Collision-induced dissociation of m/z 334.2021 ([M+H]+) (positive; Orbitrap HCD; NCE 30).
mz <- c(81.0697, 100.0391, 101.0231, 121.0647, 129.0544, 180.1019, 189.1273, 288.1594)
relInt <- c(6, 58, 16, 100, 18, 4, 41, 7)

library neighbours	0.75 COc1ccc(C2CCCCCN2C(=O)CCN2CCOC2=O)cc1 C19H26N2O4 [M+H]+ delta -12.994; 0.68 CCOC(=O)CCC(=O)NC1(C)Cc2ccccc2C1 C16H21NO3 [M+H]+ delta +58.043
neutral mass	333.1940
candidate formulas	C12H24F5N5 (-1.1 ppm), C20H23N5 (-1.6 ppm), C19H27NO4 (+2.4 ppm), C17H24FN5O (-5.0 ppm); 9 CHNOPSFCl formulas within 5 ppm
formula	C19H27NO4
smiles	CCOC(=O)CCC(=O)NCC1(c2ccc(OC)cc2)CCCC1
